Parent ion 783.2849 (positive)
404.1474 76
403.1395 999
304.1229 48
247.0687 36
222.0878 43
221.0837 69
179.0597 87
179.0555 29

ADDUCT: [2M+Na]+
FORMULA: C18H22F2N4OS
SMILES: Cc1cnc(C(C)(C)NC(=O)NC2CCN(c3c(F)cccc3F)C2)s1
INSTRUMENT: Bruker timsTOF Pro 2
COLLISION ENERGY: 60 eV
CCS: 267.2
